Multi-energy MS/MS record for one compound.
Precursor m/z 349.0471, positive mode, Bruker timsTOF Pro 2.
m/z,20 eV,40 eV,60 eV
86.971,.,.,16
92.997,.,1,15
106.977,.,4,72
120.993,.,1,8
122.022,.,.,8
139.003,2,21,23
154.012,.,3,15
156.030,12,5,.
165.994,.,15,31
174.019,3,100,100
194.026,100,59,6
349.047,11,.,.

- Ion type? [M+H]+
- Note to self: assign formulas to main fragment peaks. 156.030 C6H6NO4+; 154.012 C7H5FNS+; 139.003 C6H3O4+; 92.997 C5HO2+
- From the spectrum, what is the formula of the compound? C13H11F3N2O4S
- What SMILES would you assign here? CCC(NC(=O)c1cc(C(=O)O)co1)c1nc(C(F)(F)F)cs1
